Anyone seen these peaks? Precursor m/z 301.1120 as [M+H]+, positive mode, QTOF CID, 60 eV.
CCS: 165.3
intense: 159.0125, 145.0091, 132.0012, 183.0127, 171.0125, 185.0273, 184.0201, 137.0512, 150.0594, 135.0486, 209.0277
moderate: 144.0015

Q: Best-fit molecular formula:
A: C14H18ClFN2O2
Q: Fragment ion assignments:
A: 183.0127 C8H5ClFN2+, 171.0125 C7H5ClFN2+, 159.0125 C6H5ClFN2+
Q: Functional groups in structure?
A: amide; aniline nitrogen; benzene ring; morpholine; aryl fluoride; aryl chloride
Q: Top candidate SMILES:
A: CCCC(=O)Nc1ccc(Cl)c(F)c1N1CCOCC1
